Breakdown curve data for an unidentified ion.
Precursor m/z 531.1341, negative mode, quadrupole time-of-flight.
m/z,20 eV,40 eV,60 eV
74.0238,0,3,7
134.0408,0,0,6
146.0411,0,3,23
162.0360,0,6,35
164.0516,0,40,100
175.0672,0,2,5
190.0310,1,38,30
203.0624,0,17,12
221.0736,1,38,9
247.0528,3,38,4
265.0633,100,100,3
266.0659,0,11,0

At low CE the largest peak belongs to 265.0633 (C12H10FN2O4-); by high CE, 164.0516 (C9H7FNO-) is largest.
1. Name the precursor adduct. [2M-H]-
2. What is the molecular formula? C12H11FN2O4
3. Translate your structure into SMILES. c12ccc(F)cc1NC(=O)CC2C(=O)NCC(=O)O
